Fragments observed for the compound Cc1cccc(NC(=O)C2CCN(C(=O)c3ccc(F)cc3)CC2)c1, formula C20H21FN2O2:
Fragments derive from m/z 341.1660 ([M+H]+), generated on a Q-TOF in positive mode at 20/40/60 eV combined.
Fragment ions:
0-5%: 74.0158	75.0234 [C6H3+]	158.0969 [C11H12N+] | 5-30%: 206.0979 [C12H13FNO+]	234.0927 [C13H13FNO2+]	341.1663 [C20H22FN2O2+] | 30-100%: 95.0295 [C6H4F+]	123.0244 [C7H4FO+]
Collision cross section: 185.5
